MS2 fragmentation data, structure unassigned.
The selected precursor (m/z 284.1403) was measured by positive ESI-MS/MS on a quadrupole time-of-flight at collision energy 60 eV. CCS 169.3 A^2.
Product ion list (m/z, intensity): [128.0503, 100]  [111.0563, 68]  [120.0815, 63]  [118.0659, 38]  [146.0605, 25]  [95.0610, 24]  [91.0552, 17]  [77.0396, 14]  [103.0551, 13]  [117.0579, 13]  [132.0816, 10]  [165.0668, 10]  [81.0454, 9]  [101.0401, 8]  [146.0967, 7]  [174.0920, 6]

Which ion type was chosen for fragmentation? [M+H]+
Identify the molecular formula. C16H17N3O2
Please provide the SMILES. O=C(CCc1nnc(C2CC2)o1)N1CCc2ccccc21
